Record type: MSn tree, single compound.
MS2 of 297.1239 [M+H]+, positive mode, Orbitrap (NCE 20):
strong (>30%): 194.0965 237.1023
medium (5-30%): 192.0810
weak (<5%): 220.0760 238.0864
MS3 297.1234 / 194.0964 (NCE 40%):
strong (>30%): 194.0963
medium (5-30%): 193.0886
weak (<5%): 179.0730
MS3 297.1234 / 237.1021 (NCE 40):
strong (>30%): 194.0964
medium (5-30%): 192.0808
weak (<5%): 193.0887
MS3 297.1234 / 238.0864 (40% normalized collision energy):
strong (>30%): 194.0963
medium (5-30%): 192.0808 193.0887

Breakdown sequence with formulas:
C17H17N2O3+, minus C3H5NO3 gives C14H12N+
C17H17N2O3+, minus C2H4O2 gives C15H13N2O+
C17H17N2O3+, minus C2H5NO gives C15H12NO2+
formula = C17H16N2O3
smiles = CC(=O)OC1Cc2ccccc2N(C(N)=O)c2ccccc21
name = Eslicarbazepine acetate
